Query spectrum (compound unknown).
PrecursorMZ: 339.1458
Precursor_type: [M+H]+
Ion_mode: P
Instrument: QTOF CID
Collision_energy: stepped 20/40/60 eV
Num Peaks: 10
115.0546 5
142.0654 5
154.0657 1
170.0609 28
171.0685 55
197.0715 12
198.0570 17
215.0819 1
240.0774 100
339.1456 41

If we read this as [M+H]+, the neutral should be 339.1458 - 1.0073 = 338.1385 Da.
We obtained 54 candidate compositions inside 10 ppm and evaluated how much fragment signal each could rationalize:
C11H18N10OS -0.2 ppm, 100%
C18H18N4O3 +1.9 ppm, 100%
C12H19N8O2P +4.9 ppm, 100%
C11H15FN10O2 +6.4 ppm, 100%
Rather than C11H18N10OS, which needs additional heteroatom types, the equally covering C18H18N4O3 is selected (+1.9 ppm, RDBE 12).
Formulas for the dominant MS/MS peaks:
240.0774 C13H10N3O2+, loss of C5H9NO
170.0609 C11H8NO+, loss of C7H11N3O2
142.0654 C10H8N+, loss of C8H11N3O3
Rough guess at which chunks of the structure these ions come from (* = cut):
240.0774 *c1noc(-c2cccc(Oc3ccncc3)c2)n1
170.0609 *c1cccc(Oc2ccncc2)c1
Final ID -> o1nc(C(C)(C)NC(C)=O)nc1-c1cccc(Oc2ccncc2)c1 | C18H18N4O3
